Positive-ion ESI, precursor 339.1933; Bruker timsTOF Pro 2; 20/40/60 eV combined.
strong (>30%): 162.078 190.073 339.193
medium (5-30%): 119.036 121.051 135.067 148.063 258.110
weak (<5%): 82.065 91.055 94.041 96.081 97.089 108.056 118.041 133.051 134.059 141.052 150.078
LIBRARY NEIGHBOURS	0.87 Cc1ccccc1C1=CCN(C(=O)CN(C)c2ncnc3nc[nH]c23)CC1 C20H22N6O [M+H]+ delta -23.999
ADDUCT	[M+H]+
CANDIDATE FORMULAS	C16H31ClO5 (+0.1 ppm), C18H22N6O (+1.5 ppm), C10H23F5N6O (+2.0 ppm); 36 CHNOPSFCl formulas within 10 ppm
FORMULA	C18H22N6O
PRECURSOR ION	C18H23N6O+
DIAGNOSTIC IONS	91.055 = benzyl/tropylium
RDBE	11
SMILES	CCC(CNC(=O)CN(C)c1ncnc2nc[nH]c12)c1ccccc1
NAME	2-[methyl(7H-purin-6-yl)amino]-N-(2-phenylbutyl)acetamide
